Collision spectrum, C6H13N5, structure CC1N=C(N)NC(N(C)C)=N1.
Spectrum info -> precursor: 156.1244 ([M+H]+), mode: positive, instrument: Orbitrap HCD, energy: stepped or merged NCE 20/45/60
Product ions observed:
44.0494  42 "C2H6N+", 46.0651  19 "C2H8N+", 68.0242  20 "C2H2N3+", 71.0602  67 "C3H7N2+", 72.0806  17
86.0711  17 "C3H8N3+", 113.0821  52 "C4H9N4+", 156.1244  100 "C6H14N5+"
